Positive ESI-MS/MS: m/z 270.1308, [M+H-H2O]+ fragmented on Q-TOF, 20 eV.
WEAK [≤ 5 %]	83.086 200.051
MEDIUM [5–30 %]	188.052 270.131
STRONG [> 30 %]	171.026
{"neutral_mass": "287.1333", "candidate_formulas": "C14H19F2NO3 (+2.7 ppm), C14H22FNO2S (-5.0 ppm), C9H20ClF2N5O (+5.7 ppm), C7H16F3N7O2 (+8.1 ppm), C13H21NO6 (-9.7 ppm); 23 CHNOPSFCl formulas within 10 ppm", "formula": "C14H19F2NO3", "fragments": "188.052 C8H8F2NO2+; 171.026 C8H5F2O2+; 83.086 C6H11+", "smiles": "COc1c(F)ccc(F)c1C(=O)NCCC(O)C(C)C"}
